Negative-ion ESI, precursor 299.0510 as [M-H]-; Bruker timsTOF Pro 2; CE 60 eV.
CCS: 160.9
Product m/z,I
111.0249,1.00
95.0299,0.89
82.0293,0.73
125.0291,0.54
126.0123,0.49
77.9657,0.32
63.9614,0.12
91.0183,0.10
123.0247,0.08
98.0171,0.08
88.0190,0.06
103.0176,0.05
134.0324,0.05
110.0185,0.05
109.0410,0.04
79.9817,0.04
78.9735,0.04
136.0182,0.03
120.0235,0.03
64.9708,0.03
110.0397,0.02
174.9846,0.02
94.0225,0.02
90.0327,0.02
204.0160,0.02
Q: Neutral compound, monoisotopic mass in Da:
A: 300.0580
Q: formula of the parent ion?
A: C12H12FN2O4S-
Q: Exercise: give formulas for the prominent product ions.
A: 111.0249 C6H4FO-; 95.0299 C6H4F-; 82.0293 C4H4NO-; 77.9657 NO2S-; 63.9614 O2S-
Q: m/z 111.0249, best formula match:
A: C6H4FO-
Q: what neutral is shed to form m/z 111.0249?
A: C6H8N2O3S
Q: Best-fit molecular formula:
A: C12H13FN2O4S
Q: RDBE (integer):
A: 7
Q: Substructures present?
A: methoxy; sulfonamide; benzene ring; aryl fluoride
Q: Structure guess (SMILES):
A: COc1ccc(F)cc1S(=O)(=O)NCc1ocnc1C
